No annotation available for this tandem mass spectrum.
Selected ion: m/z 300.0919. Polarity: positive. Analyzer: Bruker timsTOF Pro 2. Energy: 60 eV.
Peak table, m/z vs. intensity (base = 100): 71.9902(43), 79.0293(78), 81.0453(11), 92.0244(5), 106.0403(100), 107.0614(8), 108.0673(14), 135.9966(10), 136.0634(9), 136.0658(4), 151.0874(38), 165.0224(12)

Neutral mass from [M+H]+: 300.0919 - 1.0073 = 299.0846 Da.
39 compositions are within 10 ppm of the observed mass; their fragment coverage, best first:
C14H13N5OS +1.8 ppm, 100%
C11H14FN5O2S -2.0 ppm, 100%
C11H17N5OS2 -9.5 ppm, 100%
Equally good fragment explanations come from C14H13N5OS and C11H17N5OS2. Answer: C14H13N5OS, with +1.8 ppm error and RDBE 11.
Top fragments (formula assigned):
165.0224 C6H5N4S+, loss of C8H9NO
135.9966 C5H2N3S+, loss of C9H12N2O
106.0403 C5H4N3+, loss of C9H10N2OS
92.0244 C4H2N3+, loss of C10H12N2OS
79.0293 C4H3N2+, loss of C10H11N3OS
71.9902 C2H2NS+, loss of C12H12N4O
Formula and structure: C14H13N5OS; Cc1cccc(NC(=O)CSc2ncc(C#N)c(N)n2)c1
